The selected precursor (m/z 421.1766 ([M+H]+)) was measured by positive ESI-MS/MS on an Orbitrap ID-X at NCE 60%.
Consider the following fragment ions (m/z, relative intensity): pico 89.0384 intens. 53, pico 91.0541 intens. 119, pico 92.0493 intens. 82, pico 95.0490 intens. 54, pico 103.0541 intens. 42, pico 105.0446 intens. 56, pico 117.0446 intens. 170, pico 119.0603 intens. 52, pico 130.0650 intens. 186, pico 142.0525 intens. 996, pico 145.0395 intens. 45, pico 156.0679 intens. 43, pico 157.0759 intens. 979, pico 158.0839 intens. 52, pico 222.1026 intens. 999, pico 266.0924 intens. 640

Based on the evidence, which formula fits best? C25H20N6O
Which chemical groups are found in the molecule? amide; benzene ring; indole
Any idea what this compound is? N'-[(1-methyl-1H-indol-3-yl)methylene]-1,5-diphenyl-1H-1,2,4-triazole-3-carbohydrazide
Canonical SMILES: c1(-c2ccccc2)nc(C(=O)NN=Cc2cn(C)c3ccccc23)nn1-c1ccccc1
